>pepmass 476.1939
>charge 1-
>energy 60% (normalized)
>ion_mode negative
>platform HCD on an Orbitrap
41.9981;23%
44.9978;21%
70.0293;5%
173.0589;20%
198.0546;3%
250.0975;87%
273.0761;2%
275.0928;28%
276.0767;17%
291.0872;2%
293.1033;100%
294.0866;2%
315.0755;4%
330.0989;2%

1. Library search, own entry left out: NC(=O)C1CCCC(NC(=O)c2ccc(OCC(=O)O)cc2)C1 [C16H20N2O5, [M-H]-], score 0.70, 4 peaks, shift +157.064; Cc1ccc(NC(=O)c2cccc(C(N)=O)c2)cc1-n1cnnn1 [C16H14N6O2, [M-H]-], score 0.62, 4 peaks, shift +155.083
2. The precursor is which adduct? [M+HCOO]-
3. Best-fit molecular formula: C24H25N5O3
4. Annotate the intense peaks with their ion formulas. 293.1033 C16H13N4O2-; 276.0767 C16H10N3O2-; 250.0975 C15H12N3O-; 173.0589 C9H7N3O-; 70.0293 C3H4NO-; 41.9981 CNO-
5. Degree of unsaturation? 15
6. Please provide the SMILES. C=CC(=O)N1CCCC(n2nc(-c3ccc(Oc4ccccc4)cc3)c(C(N)=O)c2N)C1
7. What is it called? Btk inhibitor 2
